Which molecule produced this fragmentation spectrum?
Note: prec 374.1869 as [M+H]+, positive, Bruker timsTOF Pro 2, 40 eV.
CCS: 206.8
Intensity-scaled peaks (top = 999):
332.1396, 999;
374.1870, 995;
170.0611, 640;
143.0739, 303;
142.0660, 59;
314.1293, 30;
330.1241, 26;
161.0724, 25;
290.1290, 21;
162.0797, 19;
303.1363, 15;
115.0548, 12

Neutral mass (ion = [M+H]+): 374.1869 - 1.0073 = 373.1796 Da.
69 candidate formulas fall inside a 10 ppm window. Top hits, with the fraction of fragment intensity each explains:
C23H23N3O2 +1.6 ppm, 100%
C21H28NO3P -2.8 ppm, 99%
C22H28ClNO2 -3.3 ppm, 99%
C18H24ClN7 +3.9 ppm, 97%
C16H20FN9O +5.7 ppm, 100%
Coverage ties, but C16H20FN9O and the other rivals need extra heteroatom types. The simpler C23H23N3O2 is right (+1.6 ppm; RDBE 14).
Product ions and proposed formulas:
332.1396 C20H18N3O2+, loss of propene (C3H6)
314.1293 C20H16N3O+, loss of C3H8O
170.0611 C11H8NO+, loss of C12H16N2O
143.0739 C10H9N+, loss of C13H15N2O2
142.0660 C10H8N+, loss of C13H16N2O2
Fragment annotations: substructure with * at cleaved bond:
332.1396 *N1C(=O)CCc2cc(NC(=O)c3ccc4nc(C)ccc4c3)ccc21
314.1293 *c1cc(NC(=O)c2ccc3nc(C)ccc3c2)ccc1N(*)CCC
170.0611 *C(=O)c1ccc2nc(C)ccc2c1
143.0739 *c1ccc2nc(C)ccc2c1
Compound: CCCN1C(=O)CCc2cc(NC(=O)c3ccc4nc(C)ccc4c3)ccc21; Formula: C23H23N3O2
